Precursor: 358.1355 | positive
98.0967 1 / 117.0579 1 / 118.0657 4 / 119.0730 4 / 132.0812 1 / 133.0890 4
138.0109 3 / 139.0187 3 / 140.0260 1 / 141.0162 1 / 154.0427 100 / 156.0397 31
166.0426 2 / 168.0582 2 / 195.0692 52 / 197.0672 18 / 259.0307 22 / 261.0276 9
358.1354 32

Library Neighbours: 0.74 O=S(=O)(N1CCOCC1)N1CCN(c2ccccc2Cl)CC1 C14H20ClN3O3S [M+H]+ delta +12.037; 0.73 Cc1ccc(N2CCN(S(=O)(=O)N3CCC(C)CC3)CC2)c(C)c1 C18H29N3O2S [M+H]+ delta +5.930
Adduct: [M+H]+
Neutral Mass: 357.1278
Formula: C16H24ClN3O2S
Smiles: CC1CCN(S(=O)(=O)N2CCN(c3ccc(Cl)cc3)CC2)CC1
Instrument: Bruker timsTOF Pro 2
Collision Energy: 20/40/60 eV combined
Ccs: 182.2
